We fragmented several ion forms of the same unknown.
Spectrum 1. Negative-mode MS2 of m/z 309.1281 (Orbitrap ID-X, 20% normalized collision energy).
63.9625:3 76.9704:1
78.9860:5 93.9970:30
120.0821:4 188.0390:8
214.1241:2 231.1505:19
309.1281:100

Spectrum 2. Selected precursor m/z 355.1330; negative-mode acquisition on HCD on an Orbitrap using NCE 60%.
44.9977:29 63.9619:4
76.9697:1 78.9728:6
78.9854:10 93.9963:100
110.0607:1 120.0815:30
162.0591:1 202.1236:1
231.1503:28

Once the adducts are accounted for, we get 310.1354 from 309.1281 as [M-H]-, 310.1348 from 355.1330 as [M+HCOO]-.
Formula: C15H22N2O3S
Fragments: from the [M+HCOO]- precursor, 231.1503 C14H19N2O-, 120.0815 C8H10N-, 93.9963 CH4NO2S-, 78.9854 CH3O2S-, 78.9728 HNO2S-
Smiles: Cc1cc(C)cc(NC(=O)C2CCN(S(C)(=O)=O)CC2)c1
